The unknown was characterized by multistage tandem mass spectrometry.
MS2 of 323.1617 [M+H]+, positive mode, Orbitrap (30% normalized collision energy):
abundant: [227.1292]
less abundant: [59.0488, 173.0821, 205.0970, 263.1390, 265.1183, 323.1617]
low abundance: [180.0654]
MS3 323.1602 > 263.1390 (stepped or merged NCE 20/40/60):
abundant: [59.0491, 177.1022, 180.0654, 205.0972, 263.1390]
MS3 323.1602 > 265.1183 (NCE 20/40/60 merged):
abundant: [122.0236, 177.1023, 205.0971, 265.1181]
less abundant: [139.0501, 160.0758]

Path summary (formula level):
C17H19N6O+ -(C3H6O)-> C14H13N6+
Q: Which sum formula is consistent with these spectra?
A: C17H18N6O
Q: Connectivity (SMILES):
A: c1cnc(OCC2CCCN(c3ncnc4ncccc34)C2)nc1
